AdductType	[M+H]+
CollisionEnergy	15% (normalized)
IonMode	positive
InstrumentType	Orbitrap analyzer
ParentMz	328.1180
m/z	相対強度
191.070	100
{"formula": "C18H17NO5", "fragments": "191.070 C11H11O3+", "smiles": "COc1ccc(C=CC(=O)Nc2ccccc2C(=O)O)cc1OC", "name": "tranilast"}
